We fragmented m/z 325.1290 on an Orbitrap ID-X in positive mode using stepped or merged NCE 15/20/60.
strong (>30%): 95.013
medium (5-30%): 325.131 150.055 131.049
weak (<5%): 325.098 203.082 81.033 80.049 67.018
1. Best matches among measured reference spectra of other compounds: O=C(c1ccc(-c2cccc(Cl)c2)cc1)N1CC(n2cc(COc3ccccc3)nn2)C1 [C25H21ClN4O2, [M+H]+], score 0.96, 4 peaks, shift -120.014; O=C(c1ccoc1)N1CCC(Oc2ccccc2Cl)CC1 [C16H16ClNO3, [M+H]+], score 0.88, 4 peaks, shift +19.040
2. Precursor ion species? [M+H]+
3. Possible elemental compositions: C9H17F5N4O3 (-1.1 ppm), C17H16N4O3 (-1.6 ppm), C12H16F4N4O2 (+2.4 ppm), C16H20O7 (+2.5 ppm), C11H21ClF4N2O2 (-3.2 ppm); 26 CHNOPSFCl formulas within 5 ppm
4. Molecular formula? C17H16N4O3
5. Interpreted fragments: 150.055 C8H8NO2+; 95.013 C5H3O2+
6. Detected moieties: amide; benzene ring; furan
7. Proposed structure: O=C(c1ccoc1)N1CC(n2cc(COc3ccccc3)nn2)C1
